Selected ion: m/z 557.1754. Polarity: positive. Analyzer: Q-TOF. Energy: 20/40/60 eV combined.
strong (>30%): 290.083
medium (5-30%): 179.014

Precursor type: [2M+Na]+. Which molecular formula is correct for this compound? C13H17NO3S. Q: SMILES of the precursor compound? Cc1cc(C(=O)N2CCCCC2C(=O)O)sc1C.
